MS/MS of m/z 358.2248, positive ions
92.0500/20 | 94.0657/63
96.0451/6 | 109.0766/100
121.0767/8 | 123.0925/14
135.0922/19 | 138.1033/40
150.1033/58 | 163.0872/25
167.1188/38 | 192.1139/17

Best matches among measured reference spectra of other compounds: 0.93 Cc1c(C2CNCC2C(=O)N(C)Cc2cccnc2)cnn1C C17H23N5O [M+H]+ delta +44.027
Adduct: [M+H]+
Based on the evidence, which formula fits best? C19H27N5O2
Top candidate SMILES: COCCN(Cc1cccnc1)C(=O)C1CNCC1c1cnn(C)c1C
So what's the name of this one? (3R,4S)-4-(1,5-dimethyl-1H-pyrazol-4-yl)-N-(2-methoxyethyl)-N-[(pyridin-3-yl)methyl]pyrrolidine-3-carboxamide
Which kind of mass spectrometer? Bruker timsTOF Pro 2
Which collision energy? 40 eV
Collision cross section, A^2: 189.5
